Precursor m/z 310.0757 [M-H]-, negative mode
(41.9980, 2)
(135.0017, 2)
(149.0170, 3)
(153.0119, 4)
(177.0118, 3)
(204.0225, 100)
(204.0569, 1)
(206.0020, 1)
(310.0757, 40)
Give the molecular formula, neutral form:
C15H13N5OS
Which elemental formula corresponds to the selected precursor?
C15H12N5OS-
Groups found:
amide, benzene ring, pyridine
Best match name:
N-[1-(pyridin-2-yl)azetidin-3-yl]-2,1,3-benzothiadiazole-5-carboxamide
Molecular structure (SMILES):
O=C(NC1CN(c2ccccn2)C1)c1ccc2nsnc2c1
Which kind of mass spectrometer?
Orbitrap ID-X
Energy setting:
20% (normalized)
